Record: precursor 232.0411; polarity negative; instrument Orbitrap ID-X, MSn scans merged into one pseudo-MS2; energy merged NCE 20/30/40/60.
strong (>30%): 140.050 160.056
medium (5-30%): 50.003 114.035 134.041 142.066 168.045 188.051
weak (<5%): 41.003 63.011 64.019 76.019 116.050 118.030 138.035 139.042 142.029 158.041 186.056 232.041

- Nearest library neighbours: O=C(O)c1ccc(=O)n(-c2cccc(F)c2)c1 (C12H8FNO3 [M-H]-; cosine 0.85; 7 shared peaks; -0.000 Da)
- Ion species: [M-H]-
- What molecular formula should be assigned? C12H8FNO3
- Main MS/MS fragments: 188.051 C11H7FNO-, 168.045 C11H6NO-, 160.056 C10H7FN-, 158.041 C10H5FN-, 140.050 C10H6N-
- Suggested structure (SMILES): O=C(O)c1ccc(=O)n(-c2ccccc2F)c1
